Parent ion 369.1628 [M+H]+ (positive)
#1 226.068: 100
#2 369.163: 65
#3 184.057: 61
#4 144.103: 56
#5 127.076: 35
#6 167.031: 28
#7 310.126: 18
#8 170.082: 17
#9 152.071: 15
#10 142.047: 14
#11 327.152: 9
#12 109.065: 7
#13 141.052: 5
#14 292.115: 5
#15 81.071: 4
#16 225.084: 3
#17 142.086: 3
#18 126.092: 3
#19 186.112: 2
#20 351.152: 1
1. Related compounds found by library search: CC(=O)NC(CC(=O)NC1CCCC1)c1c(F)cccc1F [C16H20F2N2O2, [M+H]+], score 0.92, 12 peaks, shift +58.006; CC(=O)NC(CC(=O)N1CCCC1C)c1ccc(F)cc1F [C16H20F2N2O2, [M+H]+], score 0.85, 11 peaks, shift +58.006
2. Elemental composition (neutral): C18H22F2N2O4
3. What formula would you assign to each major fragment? 226.068 C11H10F2NO2+, 184.057 C9H8F2NO+, 144.103 C7H14NO2+
4. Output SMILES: CC(=O)NC(CC(=O)NC1CCC(C(=O)O)CC1)c1ccc(F)cc1F
5. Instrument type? Bruker timsTOF Pro 2
6. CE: 20 eV
7. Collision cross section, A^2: 188.1
